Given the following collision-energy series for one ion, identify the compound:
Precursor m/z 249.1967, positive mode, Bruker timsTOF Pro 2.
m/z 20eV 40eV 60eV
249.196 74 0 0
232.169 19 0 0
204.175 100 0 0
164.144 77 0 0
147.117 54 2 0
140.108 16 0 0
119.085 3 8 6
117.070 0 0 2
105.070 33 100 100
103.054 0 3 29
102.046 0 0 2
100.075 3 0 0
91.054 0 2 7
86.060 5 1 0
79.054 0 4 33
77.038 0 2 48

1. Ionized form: [M+H]+
2. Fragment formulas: 232.169 C15H22NO+; 204.175 C14H22N+; 164.144 C11H18N+; 147.117 C11H15+; 140.108 C8H14NO+; 79.054 C6H7+; 77.038 C6H5+
3. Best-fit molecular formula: C15H24N2O
4. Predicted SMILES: NC(C)(C)C(=O)NCC(C)(C)c1ccccc1C
